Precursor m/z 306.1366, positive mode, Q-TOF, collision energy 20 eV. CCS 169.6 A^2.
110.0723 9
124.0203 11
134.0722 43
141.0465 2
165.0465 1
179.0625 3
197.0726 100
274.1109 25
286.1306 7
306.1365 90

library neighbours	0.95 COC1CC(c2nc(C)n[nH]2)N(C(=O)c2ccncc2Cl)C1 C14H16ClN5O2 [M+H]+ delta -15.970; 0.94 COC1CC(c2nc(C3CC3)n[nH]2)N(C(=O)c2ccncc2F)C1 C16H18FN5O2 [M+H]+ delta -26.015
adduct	[M+H]+
candidate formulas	C14H16FN5O2 (+1.7 ppm), C12H21FN3O3P (-3.7 ppm), C9H17ClFN9 (+4.5 ppm), C9H16F5N5O (+6.0 ppm), C12H15F4N5 (+9.7 ppm); 30 CHNOPSFCl formulas within 10 ppm
formula	C14H16FN5O2
smiles	COC1CC(c2nc(C)n[nH]2)N(C(=O)c2ccncc2F)C1
